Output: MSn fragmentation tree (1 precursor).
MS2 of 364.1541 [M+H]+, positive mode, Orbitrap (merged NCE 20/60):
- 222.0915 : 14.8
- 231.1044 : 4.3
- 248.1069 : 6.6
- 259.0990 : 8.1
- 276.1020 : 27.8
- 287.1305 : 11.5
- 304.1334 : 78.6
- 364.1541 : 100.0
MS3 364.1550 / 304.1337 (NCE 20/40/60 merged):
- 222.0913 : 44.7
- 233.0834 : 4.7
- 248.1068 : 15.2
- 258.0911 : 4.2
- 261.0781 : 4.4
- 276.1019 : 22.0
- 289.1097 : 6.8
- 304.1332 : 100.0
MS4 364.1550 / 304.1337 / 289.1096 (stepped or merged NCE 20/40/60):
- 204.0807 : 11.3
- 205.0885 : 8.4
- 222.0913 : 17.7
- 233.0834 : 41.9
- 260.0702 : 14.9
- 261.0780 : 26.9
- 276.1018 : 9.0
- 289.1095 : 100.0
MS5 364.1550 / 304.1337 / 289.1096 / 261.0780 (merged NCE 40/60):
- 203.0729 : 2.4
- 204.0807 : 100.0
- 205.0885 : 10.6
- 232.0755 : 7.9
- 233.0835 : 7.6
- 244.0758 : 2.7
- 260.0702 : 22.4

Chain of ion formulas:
C22H22NO4+, minus C2H4O2 gives C20H18NO2+, minus CH3 gives C19H15NO2+, minus C2H4 gives C17H11NO2+
{"formula": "C22H21NO4", "smiles": "COC(=O)C(O)c1c(C)nc2ccccc2c1-c1ccc2c(c1)CCCO2", "name": "methyl 2-(4-(chroman-6-yl)-2-methylquinolin-3-yl)-2-hydroxyacetate"}
